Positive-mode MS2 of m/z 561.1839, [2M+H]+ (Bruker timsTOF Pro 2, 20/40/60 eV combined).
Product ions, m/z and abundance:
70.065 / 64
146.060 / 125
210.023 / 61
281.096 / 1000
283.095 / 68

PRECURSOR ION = C26H33N4O6S2+
FRAGMENTS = 210.023 C9H8NO3S+, 146.060 C9H8NO+, 70.065 C4H8N+
DIAGNOSTIC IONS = 70.065 = pyrrolinium (proline/pyrrolidine immonium)
FORMULA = C13H16N2O3S
RDBE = 7
SMILES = O=C1NCCc2ccc(S(=O)(=O)N3CCCC3)cc21
